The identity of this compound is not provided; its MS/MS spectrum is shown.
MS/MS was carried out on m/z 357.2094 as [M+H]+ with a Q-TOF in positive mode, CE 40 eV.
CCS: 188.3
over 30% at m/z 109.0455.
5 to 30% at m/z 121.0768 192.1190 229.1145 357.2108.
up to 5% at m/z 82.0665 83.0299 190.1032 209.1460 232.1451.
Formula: C20H25FN4O
Identity: N-{1-[(4-fluorophenyl)methyl]piperidin-4-yl}-4,5,6,7-tetrahydro-1H-indazole-4-carboxamide
Translate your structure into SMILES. O=C(NC1CCN(Cc2ccc(F)cc2)CC1)C1CCCc2[nH]ncc21
